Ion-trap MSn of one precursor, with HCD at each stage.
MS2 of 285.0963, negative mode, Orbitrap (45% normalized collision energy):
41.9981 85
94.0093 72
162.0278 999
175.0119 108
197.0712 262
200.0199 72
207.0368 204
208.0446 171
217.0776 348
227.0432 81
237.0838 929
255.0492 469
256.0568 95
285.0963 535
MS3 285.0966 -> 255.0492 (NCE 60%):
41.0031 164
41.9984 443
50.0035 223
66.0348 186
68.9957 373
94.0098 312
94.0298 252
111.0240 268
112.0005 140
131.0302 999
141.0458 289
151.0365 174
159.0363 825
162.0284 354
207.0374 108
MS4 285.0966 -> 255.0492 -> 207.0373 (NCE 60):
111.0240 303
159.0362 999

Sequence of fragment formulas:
C12H12F3N4O- -(C2H6)-> C10H6F3N4O- -(FHN2)-> C10H5F2N2O-
- Which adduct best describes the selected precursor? [M-H]-
- Neutral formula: C12H13F3N4O
- Connectivity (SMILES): CCC(C)C1=NN(c2ccc(C(F)(F)F)nn2)C(=O)C1
